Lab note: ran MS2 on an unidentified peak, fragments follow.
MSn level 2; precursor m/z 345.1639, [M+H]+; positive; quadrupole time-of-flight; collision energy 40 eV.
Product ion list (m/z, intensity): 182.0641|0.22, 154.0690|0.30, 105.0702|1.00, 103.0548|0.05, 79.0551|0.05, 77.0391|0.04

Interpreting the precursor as [M+H]+ gives M = 345.1639 - 1.0073, i.e. 344.1566 Da.
At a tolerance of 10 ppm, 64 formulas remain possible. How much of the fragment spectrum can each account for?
C12H24N8S2 +0.3 ppm, 100%
C19H24N2O2S +2.3 ppm, 100%
C11H20N8O5 +2.8 ppm, 100%
C16H23ClF2N4 -3.8 ppm, 100%
C14H25ClN6S +4.7 ppm, 100%
The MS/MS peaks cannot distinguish C19H24N2O2S from C12H24N8S2. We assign C19H24N2O2S (+2.3 ppm error, RDBE 9).
MS2 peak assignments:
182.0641 C9H12NOS+, loss of C10H13NO
154.0690 C8H12NS+, loss of C11H13NO2
105.0702 C8H9+, loss of C11H16N2O2S
103.0548 C8H7+, loss of C11H18N2O2S
79.0551 C6H7+, loss of C13H18N2O2S
77.0391 C6H5+, loss of C13H20N2O2S; phenyl
Bond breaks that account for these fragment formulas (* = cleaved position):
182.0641 *Cn1c2c(sc1=O)CC(C)CC2
105.0702 *Cc1ccccc1C
103.0548 *Cc1ccccc1C
79.0551 *c1ccccc1*
Final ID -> Cc1ccccc1CN(C)C(=O)Cn1c2c(sc1=O)CC(C)CC2 | C19H24N2O2S
